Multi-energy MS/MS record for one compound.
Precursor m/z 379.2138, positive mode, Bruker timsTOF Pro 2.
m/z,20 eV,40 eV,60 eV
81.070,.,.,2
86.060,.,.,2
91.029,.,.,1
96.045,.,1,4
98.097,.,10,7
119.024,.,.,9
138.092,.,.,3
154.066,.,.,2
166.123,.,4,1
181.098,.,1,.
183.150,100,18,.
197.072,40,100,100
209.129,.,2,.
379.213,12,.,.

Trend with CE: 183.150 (C10H19N2O+) dominant early, 197.072 (C12H9N2O+) dominant late.
ADDUCT: [M+H]+
FRAGMENTS: 197.072 C12H9N2O+; 183.150 C10H19N2O+; 98.097 C6H12N+
FORMULA: C22H26N4O2
SMILES: N1(C(=O)Nc2ccnc(-c3ccccc3)c2)CCCC(N2CCCC2=O)CC1
